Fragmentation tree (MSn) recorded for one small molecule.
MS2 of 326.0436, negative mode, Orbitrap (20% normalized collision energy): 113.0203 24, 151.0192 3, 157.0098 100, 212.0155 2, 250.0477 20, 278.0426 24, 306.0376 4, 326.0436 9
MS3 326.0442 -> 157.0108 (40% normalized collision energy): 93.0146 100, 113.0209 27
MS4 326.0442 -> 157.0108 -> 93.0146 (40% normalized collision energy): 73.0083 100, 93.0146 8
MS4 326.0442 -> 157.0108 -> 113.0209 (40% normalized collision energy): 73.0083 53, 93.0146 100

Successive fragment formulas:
C15H8F4NO3- -(C8H5F2NO)-> C7H3F2O2- -(CHFO2)-> C6H2F-
C15H8F4NO3- -(C8H5F2NO)-> C7H3F2O2- -(CO2)-> C6H3F2-
Adduct: [M-H]-
Formula: C15H9F4NO3
Smiles: O=C(COC(=O)c1ccc(F)cc1F)Nc1cc(F)cc(F)c1
